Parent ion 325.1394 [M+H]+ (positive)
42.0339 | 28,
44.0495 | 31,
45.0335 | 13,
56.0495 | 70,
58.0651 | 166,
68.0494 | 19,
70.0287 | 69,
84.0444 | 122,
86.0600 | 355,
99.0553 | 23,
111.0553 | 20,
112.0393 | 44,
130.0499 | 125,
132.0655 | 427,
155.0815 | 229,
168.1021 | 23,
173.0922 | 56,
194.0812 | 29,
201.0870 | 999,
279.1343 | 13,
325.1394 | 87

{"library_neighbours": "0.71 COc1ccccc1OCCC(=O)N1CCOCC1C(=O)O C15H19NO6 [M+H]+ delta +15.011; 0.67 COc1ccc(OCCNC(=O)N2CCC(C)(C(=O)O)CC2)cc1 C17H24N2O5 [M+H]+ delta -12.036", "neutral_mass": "324.1321", "formula": "C15H20N2O6", "precursor_ion": "C15H21N2O6+", "smiles": "COc1ccc(OCCNC(=O)N2CCOC(C(=O)O)C2)cc1", "instrument": "Orbitrap ID-X, MSn scans merged into one pseudo-MS2", "collision_energy": "NCE 20/30/40/60 merged"}
